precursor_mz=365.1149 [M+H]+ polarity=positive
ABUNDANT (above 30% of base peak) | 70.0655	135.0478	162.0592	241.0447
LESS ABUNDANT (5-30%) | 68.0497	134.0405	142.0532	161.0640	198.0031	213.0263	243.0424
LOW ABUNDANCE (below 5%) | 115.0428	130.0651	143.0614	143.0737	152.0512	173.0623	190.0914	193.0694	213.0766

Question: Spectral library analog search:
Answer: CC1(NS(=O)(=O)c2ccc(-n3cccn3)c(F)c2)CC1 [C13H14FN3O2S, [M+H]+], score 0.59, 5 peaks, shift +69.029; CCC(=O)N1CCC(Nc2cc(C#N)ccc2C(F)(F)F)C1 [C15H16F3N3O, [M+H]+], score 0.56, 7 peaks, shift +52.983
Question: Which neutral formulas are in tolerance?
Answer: C12H20F4N2O4S (-1.0 ppm), C15H19F3N2O3S (+2.1 ppm), C16H12F4N6 (+4.6 ppm), C9H22ClFN6O4S (-5.4 ppm); 129 CHNOPSFCl formulas within 10 ppm
Question: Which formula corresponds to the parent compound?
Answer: C15H19F3N2O3S
Question: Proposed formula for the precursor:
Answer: C15H20F3N2O3S+
Question: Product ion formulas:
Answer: 70.0655 C4H8N+; 68.0497 C4H6N+
Question: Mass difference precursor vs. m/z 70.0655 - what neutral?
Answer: C11H12F3NO3S
Question: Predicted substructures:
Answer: amide, sulfone, aniline nitrogen, benzene ring, pyrrolidine, trifluoromethyl
Question: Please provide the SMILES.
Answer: CCC(=O)N1CCC(Nc2ccc(S(C)(=O)=O)cc2C(F)(F)F)C1
Question: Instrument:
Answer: Bruker timsTOF Pro 2
Question: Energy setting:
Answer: 60 eV
Question: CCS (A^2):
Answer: 181.6
